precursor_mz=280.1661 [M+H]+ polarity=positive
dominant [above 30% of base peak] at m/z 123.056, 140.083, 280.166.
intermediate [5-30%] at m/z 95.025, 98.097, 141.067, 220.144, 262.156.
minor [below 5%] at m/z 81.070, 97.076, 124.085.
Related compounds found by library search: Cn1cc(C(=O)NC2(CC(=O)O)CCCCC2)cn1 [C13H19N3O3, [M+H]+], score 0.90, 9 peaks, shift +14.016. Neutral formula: C14H21N3O3. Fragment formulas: 262.156 C14H20N3O2+; 220.144 C12H18N3O+; 140.083 C6H10N3O+; 123.056 C6H7N2O+; 98.097 C6H12N+. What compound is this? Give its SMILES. CCn1cc(C(=O)NC2(CC(=O)O)CCCCC2)cn1. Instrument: Bruker timsTOF Pro 2. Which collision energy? 20 eV. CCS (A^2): 164.8.
